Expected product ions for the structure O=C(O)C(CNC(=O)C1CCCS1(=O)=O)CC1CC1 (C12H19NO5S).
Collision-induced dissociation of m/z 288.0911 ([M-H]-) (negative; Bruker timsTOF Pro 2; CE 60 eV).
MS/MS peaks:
strong (>30%): 90.9858
medium (5-30%): 63.9629 142.0866
weak (<5%): 95.0501 113.0617
Ion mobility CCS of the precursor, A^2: 167.7
